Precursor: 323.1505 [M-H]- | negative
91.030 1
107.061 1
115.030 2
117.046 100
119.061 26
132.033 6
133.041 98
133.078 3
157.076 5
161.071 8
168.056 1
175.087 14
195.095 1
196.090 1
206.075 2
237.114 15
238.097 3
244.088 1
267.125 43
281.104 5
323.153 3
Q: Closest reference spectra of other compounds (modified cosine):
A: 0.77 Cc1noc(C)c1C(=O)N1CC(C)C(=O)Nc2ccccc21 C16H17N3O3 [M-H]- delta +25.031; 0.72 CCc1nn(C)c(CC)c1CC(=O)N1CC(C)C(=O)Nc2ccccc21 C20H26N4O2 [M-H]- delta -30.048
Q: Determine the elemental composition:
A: C18H20N4O2
Q: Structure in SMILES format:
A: CC1CN(C(=O)C2CC2c2cnn(C)c2)c2ccccc2NC1=O
Q: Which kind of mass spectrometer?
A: Bruker timsTOF Pro 2
Q: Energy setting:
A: 40 eV
Q: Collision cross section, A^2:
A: 182.2
